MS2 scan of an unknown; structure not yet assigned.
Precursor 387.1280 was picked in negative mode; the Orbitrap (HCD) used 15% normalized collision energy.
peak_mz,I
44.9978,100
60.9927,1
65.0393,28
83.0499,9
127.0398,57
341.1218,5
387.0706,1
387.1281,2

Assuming [M+HCOO]-, what neutral mass results? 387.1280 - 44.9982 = 342.1298 Da.
37 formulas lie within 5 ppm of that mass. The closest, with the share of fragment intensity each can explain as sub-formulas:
C13H14N10O2 -0.9 ppm, 100%
C14H21F3O6 +2.3 ppm, 100%
C20H22O3S +2.4 ppm, 100%
C16H22O8 -4.9 ppm, 100%
Equal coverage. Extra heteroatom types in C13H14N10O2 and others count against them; C16H22O8 stands (-4.9 ppm, RDBE 6).
Annotated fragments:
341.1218 C16H21O8-, loss of formic acid from the adduct (CH2O2)
127.0398 C6H7O3-, loss of C11H16O7
83.0499 C5H7O-, loss of C12H16O9
65.0393 C5H5-, loss of C12H18O10
44.9978 CHO2-, loss of C16H22O8
Q: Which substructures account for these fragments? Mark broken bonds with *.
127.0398 *C(O)C1CC=CC(=O)O1
What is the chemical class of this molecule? Tricarboxylic acids and derivatives
Formula C16H22O8 - structure CC(=O)OC(C)C(C=CC(O)C(O)C1CC=CC(=O)O1)OC(C)=O.
